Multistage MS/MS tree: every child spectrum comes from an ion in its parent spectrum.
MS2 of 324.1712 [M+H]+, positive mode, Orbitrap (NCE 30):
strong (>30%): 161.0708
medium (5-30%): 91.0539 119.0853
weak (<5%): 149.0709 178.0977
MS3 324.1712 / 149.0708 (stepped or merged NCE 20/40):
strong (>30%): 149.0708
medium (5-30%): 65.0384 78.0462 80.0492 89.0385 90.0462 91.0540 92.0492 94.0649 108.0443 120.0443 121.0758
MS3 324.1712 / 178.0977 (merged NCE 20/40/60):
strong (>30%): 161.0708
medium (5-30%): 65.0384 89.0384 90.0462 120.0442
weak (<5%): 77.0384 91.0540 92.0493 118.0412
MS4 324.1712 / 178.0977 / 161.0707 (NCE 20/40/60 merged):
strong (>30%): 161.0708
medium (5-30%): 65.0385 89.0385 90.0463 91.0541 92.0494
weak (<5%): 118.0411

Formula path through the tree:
C19H22N3O2+, minus C11H13NO gives C8H9N2O+
C19H22N3O2+, minus C10H10O gives C9H12N3O+, minus H3N gives C9H9N2O+
Provide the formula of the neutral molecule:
C19H21N3O2
Q: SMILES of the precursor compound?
C(NC(=O)C(CC)c1ccccc1)c1cc(-c2ccco2)n(C)n1
